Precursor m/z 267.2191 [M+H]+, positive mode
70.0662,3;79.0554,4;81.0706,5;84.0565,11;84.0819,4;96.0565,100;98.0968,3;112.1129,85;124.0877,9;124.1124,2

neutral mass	266.2107
formula	C14H26N4O
fragments	124.0877 C6H10N3+, 112.1129 C7H14N+, 96.0565 C4H6N3+, 84.0565 C3H6N3+, 81.0706 C6H9+
smiles	C1(C)CCCC(CCO)N1Cc1c(C)nnn1CC
instrument	Bruker timsTOF Pro 2
collision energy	60 eV
